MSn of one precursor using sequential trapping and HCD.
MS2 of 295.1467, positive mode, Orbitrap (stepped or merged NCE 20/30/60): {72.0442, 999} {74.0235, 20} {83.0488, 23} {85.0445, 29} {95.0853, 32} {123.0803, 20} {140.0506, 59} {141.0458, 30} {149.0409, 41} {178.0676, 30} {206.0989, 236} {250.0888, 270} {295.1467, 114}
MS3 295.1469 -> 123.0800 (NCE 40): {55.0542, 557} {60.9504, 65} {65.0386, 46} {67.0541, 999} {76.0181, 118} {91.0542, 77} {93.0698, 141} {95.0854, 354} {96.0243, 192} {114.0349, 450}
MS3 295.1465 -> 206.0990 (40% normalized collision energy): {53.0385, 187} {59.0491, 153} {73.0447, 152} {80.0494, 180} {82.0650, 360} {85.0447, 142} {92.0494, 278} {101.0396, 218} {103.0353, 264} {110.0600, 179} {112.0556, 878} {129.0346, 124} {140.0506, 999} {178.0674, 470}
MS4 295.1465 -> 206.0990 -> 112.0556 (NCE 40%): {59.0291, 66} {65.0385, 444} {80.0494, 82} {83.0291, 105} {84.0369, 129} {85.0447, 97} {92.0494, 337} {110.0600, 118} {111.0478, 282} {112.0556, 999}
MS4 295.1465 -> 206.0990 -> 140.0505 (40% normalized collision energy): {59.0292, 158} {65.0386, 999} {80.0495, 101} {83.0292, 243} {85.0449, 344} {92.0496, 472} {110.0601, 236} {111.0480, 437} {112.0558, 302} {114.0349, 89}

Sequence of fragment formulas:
C12H21F2N2O4+ -(C3H7NO2)-> C9H14F2NO2+
{"adduct": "[M+H]+", "formula": "C12H20F2N2O4", "smiles": "N1(C(=O)N(C)C)CCC(O)(C(F)(F)C(=O)OCC)CC1"}
